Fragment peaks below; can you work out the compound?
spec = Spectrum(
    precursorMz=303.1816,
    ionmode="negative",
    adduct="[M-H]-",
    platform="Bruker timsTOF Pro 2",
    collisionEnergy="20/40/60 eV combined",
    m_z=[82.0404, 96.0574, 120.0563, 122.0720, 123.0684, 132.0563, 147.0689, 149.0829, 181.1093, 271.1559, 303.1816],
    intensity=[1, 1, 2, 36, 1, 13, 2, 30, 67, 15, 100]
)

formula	C16H24N4O2
groups	amide, methoxy, pyrrolidine
smiles	C1C(OC)CC(c2nc(C)n[nH]2)N1C(=O)C(C)=C1CCCC1
name	2-cyclopentylidene-1-[(2S,4R)-4-methoxy-2-(3-methyl-1H-1,2,4-triazol-5-yl)pyrrolidin-1-yl]propan-1-one
